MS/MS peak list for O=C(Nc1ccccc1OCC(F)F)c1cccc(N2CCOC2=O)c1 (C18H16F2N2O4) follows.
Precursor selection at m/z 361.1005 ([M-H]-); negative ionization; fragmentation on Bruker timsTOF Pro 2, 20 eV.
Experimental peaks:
{"mass_to_charge": [104.051, 131.037, 132.046, 222.057, 277.099, 296.081, 297.105, 321.088, 341.094, 361.101],
 "h": [27, 39, 289, 62, 136, 54, 22, 178, 1000, 476],
 "label": ["", "", "C8H6NO-", "", "C17H13N2O2-", "C16H12N2O4-", "C17H14FN2O2-", "C18H13N2O4-", "C18H14FN2O4-", "C18H15F2N2O4-"]}
